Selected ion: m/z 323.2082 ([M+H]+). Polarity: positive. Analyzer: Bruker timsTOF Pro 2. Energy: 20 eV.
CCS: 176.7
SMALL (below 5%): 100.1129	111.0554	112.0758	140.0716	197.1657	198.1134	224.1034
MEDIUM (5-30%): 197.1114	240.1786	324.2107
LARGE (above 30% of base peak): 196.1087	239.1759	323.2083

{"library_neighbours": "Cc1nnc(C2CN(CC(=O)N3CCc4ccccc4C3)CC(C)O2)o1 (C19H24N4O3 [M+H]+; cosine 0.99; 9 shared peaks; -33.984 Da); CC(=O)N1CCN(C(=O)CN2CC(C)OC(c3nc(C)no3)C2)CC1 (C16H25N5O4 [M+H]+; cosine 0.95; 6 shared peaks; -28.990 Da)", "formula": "C16H26N4O3", "smiles": "Cc1nnc(C2CN(CC(=O)N3CCC(C)CC3)CC(C)O2)o1"}
